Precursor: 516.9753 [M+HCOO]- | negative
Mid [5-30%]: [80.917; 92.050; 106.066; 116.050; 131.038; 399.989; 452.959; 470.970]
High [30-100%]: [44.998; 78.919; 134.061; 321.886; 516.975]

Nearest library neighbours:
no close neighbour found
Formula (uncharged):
C21H18Br2N2O
Assign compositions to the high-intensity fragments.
470.970 C21H17Br2N2O-; 452.959 C21H15Br2N2-; 321.886 C12H6Br2N-; 134.061 C8H8NO-; 116.050 C8H6N-; 106.066 C7H8N-; 92.050 C6H6N-; 78.919 Br-
Any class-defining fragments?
78.919 = bromide
Classification:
Benzenoids > Benzene and substituted derivatives > Biphenyls and derivatives
Known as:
P7C3
SMILES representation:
OC(CNc1ccccc1)Cn1c2ccc(Br)cc2c2cc(Br)ccc21
Instrument:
Orbitrap ID-X, MSn scans merged into one pseudo-MS2
Which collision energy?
stepped or merged NCE 15/20/40/60
